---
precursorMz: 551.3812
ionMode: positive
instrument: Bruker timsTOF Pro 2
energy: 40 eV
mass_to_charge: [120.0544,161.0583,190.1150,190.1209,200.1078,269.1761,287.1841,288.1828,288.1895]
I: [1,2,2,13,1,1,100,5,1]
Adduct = [2M+Na]+
Formula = C14H24N4O
Smiles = CC(C)=CCN1CCCC(O)(Cc2nncn2C)C1
